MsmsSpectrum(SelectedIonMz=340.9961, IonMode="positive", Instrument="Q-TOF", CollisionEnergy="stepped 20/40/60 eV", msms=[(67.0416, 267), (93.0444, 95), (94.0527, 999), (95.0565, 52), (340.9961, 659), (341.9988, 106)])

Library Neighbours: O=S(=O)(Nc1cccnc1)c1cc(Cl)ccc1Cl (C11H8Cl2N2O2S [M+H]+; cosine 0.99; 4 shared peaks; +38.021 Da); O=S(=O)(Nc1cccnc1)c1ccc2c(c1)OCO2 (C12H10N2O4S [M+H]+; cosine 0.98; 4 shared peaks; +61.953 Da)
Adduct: [M+H]+
Formula: C13H13BrN2O2S
Fragments: 94.0527 C5H6N2+, 93.0444 C5H5N2+
Groups: sulfonamide; benzene ring; pyridine; aryl bromide
Smiles: Cc1cc(C)c(S(=O)(=O)Nc2cccnc2)cc1Br
